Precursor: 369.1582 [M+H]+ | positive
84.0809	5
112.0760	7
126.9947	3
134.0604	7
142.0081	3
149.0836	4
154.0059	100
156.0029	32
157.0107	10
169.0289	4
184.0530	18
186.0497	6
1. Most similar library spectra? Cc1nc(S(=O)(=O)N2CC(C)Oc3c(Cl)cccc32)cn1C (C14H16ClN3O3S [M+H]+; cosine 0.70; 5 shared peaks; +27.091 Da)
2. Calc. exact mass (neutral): 368.1503
3. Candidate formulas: C10H25N8O3PS (+0.4 ppm), C19H20F4N2O (-0.7 ppm), C18H25ClN2O4 (+1.7 ppm), C15H27F2N2O2PS (+2.8 ppm), C19H28O3S2 (+8.0 ppm); 82 CHNOPSFCl formulas within 10 ppm
4. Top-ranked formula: C18H25ClN2O4
5. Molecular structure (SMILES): CCOC(=O)C1CCN(C(=O)C(C)Nc2cc(Cl)ccc2OC)CC1
6. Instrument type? Bruker timsTOF Pro 2
7. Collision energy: 60 eV
8. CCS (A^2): 185.8
